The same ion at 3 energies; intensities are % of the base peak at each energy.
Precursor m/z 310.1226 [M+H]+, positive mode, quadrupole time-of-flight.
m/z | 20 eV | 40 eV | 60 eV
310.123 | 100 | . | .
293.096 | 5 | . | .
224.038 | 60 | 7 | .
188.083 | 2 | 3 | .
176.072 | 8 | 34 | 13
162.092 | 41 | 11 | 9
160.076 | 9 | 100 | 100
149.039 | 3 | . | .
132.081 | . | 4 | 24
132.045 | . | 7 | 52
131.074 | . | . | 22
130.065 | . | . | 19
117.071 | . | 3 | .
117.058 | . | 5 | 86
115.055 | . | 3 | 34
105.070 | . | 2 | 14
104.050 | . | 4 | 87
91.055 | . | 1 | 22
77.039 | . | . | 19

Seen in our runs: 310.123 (C14H20N3O3S+) tops the low-energy scan, 160.076 (C10H10NO+) tops the high-energy scan.
{"fragments": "224.038 C10H10NO3S+; 162.092 C10H12NO+; 160.076 C10H10NO+; 132.081 C9H10N+; 132.045 C8H6NO+; 131.074 C9H9N+; 130.065 C9H8N+; 117.058 C8H7N+", "formula": "C14H19N3O3S", "smiles": "c1cc(S(=O)(=O)N2CCC(N)C2)ccc1N1CCCC1=O"}
